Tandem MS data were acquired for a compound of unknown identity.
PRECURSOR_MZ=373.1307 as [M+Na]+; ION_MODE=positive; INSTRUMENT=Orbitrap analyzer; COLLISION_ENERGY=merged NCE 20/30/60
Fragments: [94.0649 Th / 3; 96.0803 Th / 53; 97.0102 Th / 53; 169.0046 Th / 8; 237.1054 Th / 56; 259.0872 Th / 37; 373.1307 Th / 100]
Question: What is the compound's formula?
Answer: C16H22N4O3S
Question: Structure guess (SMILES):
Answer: COCc1noc(C2CCCCN2CC(=O)NCc2cccs2)n1
